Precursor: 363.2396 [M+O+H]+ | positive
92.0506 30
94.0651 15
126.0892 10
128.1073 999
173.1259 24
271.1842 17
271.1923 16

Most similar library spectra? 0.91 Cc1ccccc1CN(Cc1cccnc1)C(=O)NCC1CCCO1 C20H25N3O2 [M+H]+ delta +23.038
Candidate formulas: C19H30N4O2 (+1.5 ppm), C9H28F2N10O2 (+2.7 ppm), C17H35N2O3P (-3.2 ppm), C14H31ClN8 (+4.0 ppm); 17 CHNOPSFCl formulas within 10 ppm
From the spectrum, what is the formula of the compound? C19H30N4O2
PRECURSOR_FORMULA: C19H31N4O3+
Label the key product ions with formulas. 128.1073 C7H14NO+
Predicted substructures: amide; tertiary amine; pyridine; piperidine; morpholine
Structure, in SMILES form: c1ccc(CN2CCC(NC(=O)C(C)(C)N3CCOCC3)CC2)cn1
Instrument: Bruker timsTOF Pro 2
Collision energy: 40 eV
CCS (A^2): 191.8
